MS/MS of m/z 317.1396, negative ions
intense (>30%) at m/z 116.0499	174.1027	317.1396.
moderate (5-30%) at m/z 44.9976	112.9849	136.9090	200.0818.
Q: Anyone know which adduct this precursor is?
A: [M-H]-
Q: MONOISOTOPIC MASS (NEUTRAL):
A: 318.1481
Q: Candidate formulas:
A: C9H16F2N10O (-2.5 ppm), C15H23FO6 (-3.1 ppm), C19H18N4O (-3.7 ppm); 21 CHNOPSFCl formulas within 5 ppm
Q: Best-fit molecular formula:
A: C19H18N4O
Q: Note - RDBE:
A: 13
Q: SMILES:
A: c12cc[nH]c1cccc2C(=O)Nc1ccc2nc(C(C)C)[nH]c2c1
Q: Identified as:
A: EiM08-38465
Q: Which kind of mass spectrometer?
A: Orbitrap ID-X
Q: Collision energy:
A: NCE 45
